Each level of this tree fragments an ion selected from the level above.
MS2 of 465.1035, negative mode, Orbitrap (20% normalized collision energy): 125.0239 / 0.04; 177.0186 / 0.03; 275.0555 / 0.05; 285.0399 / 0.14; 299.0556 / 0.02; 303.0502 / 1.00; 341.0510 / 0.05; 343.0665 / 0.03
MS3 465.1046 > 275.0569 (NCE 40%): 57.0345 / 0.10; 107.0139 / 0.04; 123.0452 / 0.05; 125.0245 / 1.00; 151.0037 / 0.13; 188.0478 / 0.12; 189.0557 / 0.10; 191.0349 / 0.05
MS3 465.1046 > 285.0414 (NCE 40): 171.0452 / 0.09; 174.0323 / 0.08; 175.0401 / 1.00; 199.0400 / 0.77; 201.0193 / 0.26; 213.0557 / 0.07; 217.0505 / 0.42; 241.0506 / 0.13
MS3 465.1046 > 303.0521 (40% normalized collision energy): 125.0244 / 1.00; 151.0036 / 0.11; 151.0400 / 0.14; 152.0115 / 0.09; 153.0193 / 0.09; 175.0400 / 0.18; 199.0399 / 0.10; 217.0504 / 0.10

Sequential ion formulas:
C21H21O12- -(C7H10O6)-> C14H11O6-
C21H21O12- -(C6H12O6)-> C15H9O6-
C21H21O12- -(C6H10O5)-> C15H11O7-
{"adduct": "[M-H]-", "formula": "C21H22O12", "class": "Phenylpropanoids and polyketides > Flavonoids", "smiles": "O=C1c2c(O)cc(OC3OC(CO)C(O)C(O)C3O)cc2OC(c2ccc(O)c(O)c2)C1O", "name": "Taxifolin 7-glucoside", "reported_from": "Rhododendron prunifolium, Rhododendron bakeri"}
